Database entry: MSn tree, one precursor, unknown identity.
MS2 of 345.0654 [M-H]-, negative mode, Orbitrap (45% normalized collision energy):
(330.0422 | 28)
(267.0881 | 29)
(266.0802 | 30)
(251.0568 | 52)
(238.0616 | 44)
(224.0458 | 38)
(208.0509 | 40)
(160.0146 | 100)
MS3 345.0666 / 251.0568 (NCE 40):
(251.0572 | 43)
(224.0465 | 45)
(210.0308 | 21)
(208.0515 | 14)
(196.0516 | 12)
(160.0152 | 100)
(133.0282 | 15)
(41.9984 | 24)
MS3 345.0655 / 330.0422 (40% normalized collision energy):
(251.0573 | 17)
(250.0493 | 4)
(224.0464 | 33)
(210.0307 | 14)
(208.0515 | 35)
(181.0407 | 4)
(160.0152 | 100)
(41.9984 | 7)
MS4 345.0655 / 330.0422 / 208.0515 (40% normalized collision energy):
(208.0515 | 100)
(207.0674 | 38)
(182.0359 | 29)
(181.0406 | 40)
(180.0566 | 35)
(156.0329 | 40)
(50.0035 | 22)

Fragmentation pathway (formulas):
C15H13N4O4S-, minus C2H6O2S gives C13H7N4O2-
C15H13N4O4S-, minus CH3 gives C14H10N4O4S-, minus C2H4NO3S gives C12H6N3O-
{"formula": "C15H14N4O4S", "smiles": "Cc1noc2ncc(NC(=O)c3cccc(NS(C)(=O)=O)c3)cc12"}
